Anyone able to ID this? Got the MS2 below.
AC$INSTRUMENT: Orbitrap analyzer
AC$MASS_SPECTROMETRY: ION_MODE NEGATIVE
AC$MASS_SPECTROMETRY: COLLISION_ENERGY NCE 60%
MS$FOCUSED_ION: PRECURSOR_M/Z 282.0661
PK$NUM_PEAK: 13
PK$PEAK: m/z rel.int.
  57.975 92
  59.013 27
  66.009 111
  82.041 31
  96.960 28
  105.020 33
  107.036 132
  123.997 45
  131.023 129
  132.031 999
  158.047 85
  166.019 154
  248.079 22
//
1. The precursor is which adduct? [M-H]-
2. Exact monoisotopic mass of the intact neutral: 283.0739
3. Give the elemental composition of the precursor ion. C10H12N5O3S-
4. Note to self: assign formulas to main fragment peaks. 166.019 C5H4N5S-; 158.047 C7H4N5-; 132.031 C5H2N5-; 131.023 C5HN5-
5. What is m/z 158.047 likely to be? C7H4N5-
6. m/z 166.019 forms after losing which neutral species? C5H8O3
7. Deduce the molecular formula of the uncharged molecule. C10H13N5O3S
8. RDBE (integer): 7
9. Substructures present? alcohol, aniline nitrogen, imidazole, pyrimidine
10. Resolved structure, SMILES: Nc1nc(S)c2ncn(C3CC(O)C(CO)O3)c2n1
